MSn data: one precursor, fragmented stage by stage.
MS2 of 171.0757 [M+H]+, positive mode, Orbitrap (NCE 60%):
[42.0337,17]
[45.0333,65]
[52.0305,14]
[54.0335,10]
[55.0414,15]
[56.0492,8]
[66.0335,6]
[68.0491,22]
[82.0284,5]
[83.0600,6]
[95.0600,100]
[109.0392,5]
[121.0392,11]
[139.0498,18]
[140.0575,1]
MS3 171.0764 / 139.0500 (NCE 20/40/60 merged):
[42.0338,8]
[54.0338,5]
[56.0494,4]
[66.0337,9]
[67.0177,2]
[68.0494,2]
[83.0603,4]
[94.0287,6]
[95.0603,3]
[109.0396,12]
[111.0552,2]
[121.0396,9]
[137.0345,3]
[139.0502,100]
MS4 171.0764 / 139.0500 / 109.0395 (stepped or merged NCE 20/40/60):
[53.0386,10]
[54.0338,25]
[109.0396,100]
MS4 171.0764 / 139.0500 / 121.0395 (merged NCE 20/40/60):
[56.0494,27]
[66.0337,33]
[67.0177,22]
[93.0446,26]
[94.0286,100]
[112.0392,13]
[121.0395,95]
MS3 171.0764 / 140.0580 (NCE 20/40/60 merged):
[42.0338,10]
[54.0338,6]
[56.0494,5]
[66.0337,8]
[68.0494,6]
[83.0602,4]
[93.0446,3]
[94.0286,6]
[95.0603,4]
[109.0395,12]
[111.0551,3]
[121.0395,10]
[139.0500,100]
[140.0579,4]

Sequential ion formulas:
C7H11N2O3+, minus CH4O gives C6H7N2O2+, minus CH2O gives C5H5N2O+
C7H11N2O3+, minus CH4O gives C6H7N2O2+, minus H2O gives C6H5N2O+
C7H11N2O3+, minus CH3O gives C6H8N2O2+
1. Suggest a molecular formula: C7H10N2O3
2. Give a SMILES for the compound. COCc1nn(C)cc1C(=O)O
3. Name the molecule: 3-(methoxymethyl)-1-methyl-1H-pyrazole-4-carboxylic acid
